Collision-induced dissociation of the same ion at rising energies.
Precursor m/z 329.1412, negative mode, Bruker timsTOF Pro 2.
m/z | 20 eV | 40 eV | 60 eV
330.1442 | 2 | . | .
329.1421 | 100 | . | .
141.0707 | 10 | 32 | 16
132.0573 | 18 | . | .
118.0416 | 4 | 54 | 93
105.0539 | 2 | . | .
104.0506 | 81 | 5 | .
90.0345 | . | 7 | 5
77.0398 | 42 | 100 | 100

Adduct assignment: [M-H]-
Major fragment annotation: 141.0707 C11H9-; 132.0573 C7H6N3-; 118.0416 C6H4N3-
Which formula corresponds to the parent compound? C20H18N4O
Please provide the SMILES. C(=O)(Cn1nnc2ccccc21)NCCc1cccc2ccccc12
Name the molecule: 2-(1H-1,2,3-benzotriazol-1-yl)-N-[2-(naphthalen-1-yl)ethyl]acetamide
